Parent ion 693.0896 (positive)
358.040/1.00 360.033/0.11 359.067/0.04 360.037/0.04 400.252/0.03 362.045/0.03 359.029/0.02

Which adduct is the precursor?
[2M+Na]+
Which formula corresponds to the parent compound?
C13H13N5O2S2
Instrument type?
Bruker timsTOF Pro 2
Energy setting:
20 eV
CCS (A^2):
254.2
